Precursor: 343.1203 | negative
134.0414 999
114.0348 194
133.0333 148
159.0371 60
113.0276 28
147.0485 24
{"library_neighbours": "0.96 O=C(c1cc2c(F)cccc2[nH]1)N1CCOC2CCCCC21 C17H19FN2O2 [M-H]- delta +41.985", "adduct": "[M-H]-", "neutral_mass": "344.1285", "candidate_formulas": "C17H17FN4O3 (-2.6 ppm), C11H22ClFN4O5 (+3.8 ppm), C19H20O6 (+4.6 ppm), C15H24F4S2 (+5.9 ppm); 75 CHNOPSFCl formulas within 10 ppm", "formula": "C17H17FN4O3", "fragments": "134.0414 C8H5FN-, 133.0333 C8H4FN-, 114.0348 C8H4N-", "smiles": "Cc1noc(C2C(C)OCCN2C(=O)c2cc3c(F)cccc3[nH]2)n1", "instrument": "Bruker timsTOF Pro 2", "collision_energy": "60 eV", "ccs": "182.0"}
